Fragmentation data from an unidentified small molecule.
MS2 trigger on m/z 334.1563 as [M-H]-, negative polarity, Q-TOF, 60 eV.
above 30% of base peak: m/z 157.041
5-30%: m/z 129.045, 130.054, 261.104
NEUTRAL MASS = 335.1634
FORMULA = C20H21N3O2
RDBE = 12
SMILES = CNC(=O)Cn1ccc2ccc(NC(=O)c3ccc(C)cc3C)cc21
NAME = 2,4-dimethyl-N-{1-[(methylcarbamoyl)methyl]-1H-indol-6-yl}benzamide
